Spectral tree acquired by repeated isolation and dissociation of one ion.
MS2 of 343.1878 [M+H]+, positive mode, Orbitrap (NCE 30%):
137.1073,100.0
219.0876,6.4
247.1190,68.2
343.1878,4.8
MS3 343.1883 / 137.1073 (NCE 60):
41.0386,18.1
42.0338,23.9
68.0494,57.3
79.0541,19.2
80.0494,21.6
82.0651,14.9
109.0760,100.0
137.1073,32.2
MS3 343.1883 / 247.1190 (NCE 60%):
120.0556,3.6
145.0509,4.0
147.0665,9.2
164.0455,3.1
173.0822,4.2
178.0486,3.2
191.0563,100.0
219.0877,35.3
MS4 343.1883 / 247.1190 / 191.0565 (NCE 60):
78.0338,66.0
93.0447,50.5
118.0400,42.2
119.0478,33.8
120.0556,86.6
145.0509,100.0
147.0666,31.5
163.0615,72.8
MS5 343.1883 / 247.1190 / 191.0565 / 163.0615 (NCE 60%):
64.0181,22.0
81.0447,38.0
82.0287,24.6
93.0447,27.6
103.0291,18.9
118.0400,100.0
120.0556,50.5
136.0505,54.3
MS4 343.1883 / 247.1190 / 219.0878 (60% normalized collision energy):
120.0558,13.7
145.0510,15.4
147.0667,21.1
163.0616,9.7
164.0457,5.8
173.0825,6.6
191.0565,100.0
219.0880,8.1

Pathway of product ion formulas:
C17H23N6O2+, minus C9H10N4O2 gives C8H13N2+
C17H23N6O2+, minus C5H8N2 gives C12H15N4O2+, minus C4H8 gives C8H7N4O2+, minus CO gives C7H7N4O+
C17H23N6O2+, minus C5H8N2 gives C12H15N4O2+, minus C2H4 gives C10H11N4O2+
Molecular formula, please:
C17H22N6O2
Elucidated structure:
CCn1c(NCCCn2nc(C)cc2C)nc2cc(C(=O)O)cnc21
Record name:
2-{[3-(3,5-dimethyl-1H-pyrazol-1-yl)propyl]amino}-3-ethyl-3H-imidazo[4,5-b]pyridine-6-carboxylic acid
